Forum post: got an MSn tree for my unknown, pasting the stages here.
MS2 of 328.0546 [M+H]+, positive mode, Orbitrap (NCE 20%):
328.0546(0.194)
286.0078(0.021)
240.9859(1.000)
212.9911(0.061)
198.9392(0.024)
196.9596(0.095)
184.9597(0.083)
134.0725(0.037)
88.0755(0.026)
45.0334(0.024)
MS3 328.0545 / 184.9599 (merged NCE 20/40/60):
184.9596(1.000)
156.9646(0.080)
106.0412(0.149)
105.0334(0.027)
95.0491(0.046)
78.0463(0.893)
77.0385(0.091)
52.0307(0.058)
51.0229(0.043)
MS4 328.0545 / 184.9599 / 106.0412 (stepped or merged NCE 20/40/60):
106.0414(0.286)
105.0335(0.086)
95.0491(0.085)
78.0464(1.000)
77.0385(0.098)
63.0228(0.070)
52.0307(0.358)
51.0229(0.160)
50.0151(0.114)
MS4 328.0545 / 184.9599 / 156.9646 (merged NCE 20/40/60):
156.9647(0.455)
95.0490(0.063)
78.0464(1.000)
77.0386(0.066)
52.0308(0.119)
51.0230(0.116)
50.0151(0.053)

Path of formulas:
C14H19BrNO3+, minus C7H13NO2 gives C7H6BrO+, minus CO gives C6H6Br+
What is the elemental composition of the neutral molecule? C14H18BrNO3. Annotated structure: CCCOc1ccc(Br)cc1C(=O)N1CCOCC1.
